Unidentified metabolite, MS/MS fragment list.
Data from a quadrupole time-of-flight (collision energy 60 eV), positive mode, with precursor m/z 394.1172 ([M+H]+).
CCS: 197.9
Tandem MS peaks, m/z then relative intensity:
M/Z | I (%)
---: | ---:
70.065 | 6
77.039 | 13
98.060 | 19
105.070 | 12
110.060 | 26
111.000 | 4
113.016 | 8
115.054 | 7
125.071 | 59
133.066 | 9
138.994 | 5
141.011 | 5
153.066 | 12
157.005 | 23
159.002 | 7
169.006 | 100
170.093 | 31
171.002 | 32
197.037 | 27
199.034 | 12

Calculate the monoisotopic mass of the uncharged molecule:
393.1091
Write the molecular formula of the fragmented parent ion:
C18H21ClN3O5+
List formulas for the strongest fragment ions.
197.037 C10H10ClO2+, 170.093 C7H12N3O2+, 169.006 C8H6ClO2+, 157.005 C7H6ClO2+, 125.071 C6H9N2O+, 110.060 C6H8NO+, 98.060 C5H8NO+, 77.039 C6H5+
Peak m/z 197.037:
C10H10ClO2+
Precursor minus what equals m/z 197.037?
C8H11N3O3
Which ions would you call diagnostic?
77.039 = phenyl
Anyone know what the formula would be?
C18H20ClN3O5
Rings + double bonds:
10
What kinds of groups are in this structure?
amide, imide, urea, benzene ring, piperidine, aryl chloride
Structure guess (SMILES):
O=C1NC(=O)C2(CCN(C(=O)Cc3cc(Cl)c4c(c3)OCCCO4)CC2)N1
